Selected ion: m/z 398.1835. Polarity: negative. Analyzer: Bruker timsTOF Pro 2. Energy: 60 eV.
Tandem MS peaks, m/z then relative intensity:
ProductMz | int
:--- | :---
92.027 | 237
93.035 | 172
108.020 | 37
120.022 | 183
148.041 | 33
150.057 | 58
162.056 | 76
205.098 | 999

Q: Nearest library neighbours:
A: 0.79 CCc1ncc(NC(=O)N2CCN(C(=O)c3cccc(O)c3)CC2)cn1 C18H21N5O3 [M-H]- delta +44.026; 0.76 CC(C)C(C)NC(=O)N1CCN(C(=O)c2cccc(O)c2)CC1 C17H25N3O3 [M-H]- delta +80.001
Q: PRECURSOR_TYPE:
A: [M-H]-
Q: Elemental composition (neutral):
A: C20H25N5O4
Q: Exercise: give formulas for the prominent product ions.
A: 205.098 C11H13N2O2-, 162.056 C9H8NO2-, 120.022 C5H2N3O-, 93.035 C6H5O-, 92.027 C4H2N3-
Q: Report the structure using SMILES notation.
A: O=C(Nc1cnn(CC2CCCO2)c1)N1CCN(C(=O)c2ccc(O)cc2)CC1
